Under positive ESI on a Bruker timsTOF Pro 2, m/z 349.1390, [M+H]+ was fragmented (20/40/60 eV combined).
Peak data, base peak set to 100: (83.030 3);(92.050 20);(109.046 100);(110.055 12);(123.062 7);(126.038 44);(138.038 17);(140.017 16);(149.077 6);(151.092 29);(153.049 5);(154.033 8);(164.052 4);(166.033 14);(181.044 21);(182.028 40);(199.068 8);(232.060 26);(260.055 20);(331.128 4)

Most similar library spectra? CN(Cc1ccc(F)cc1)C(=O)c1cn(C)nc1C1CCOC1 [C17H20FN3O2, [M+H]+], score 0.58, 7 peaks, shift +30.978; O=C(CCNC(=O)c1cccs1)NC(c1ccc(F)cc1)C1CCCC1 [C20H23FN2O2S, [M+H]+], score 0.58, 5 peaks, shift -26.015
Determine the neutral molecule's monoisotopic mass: 348.1308
Which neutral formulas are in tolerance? C11H21N6O5P (+1.8 ppm), C23H18F2O (-2.4 ppm), C18H21FN2O2S (+2.7 ppm), C18H24N2OS2 (-3.7 ppm); 84 CHNOPSFCl formulas within 10 ppm
Give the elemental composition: C18H21FN2O2S
Characteristic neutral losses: H2O (water) to 331.128
Key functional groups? amide, benzene ring, pyridine, aryl fluoride
Structure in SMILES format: C(C(=O)NC(c1ccc(F)cc1)C(C)C)S(=O)c1ccc(C)cn1
